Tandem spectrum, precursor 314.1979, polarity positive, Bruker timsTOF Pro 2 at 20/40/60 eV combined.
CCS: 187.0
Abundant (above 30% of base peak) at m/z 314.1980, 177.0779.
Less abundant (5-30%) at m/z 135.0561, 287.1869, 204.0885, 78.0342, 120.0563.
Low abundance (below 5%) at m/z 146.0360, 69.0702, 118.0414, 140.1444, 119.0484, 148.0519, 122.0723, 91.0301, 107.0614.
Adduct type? [M+H]+. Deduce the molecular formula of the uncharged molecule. C17H23N5O. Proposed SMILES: CN(C(=O)c1ccnc(-n2cncn2)c1)C1CCCCCCC1.
